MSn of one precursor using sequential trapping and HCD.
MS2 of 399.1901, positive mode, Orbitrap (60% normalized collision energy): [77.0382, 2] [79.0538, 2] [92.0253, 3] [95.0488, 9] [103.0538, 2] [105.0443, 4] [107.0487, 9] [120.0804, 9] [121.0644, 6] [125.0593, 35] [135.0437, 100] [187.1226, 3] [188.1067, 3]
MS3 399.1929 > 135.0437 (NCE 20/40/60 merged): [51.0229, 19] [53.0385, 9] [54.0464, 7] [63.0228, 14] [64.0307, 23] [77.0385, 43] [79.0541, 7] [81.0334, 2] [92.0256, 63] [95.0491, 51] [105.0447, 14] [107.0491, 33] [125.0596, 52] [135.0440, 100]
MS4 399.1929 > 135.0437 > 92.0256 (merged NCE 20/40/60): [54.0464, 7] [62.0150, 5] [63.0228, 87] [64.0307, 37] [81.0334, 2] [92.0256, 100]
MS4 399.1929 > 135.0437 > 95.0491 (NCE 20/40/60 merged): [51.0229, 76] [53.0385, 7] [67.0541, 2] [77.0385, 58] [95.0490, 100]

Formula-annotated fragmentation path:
C22H27N2O5+ -(C14H20N2O3)-> C8H7O2+ -(C2H3O)-> C6H4O+
C22H27N2O5+ -(C14H20N2O3)-> C8H7O2+ -(C2O)-> C6H7O+
Adduct: [M+H]+
Formula: C22H26N2O5
Smiles: COC(=O)C(Cc1ccccc1)NC(=O)CCCNC(=O)c1cccc(OC)c1
